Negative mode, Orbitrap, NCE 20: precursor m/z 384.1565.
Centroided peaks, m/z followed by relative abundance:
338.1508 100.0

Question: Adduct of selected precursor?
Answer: [M+HCOO]-
Question: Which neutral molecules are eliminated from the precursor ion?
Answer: CH2O2 (formic acid from the adduct) to 338.1508
Question: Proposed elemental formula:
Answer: C19H21N3O3
Question: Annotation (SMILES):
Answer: CC(=O)Nc1cccc(NC(=O)c2ccnc(OC3CCCC3)c2)c1
